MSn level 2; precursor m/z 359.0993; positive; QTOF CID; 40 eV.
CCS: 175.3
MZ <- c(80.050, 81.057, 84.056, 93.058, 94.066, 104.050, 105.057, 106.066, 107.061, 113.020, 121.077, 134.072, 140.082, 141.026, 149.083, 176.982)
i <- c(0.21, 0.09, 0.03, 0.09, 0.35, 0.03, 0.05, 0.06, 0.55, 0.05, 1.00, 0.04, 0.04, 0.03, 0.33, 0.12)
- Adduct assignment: [M+H]+
- Which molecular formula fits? C14H16F2N4O3S
- SMILES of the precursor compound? COC1CN(S(=O)(=O)c2cccc(F)c2F)CC1c1cn(C)nn1
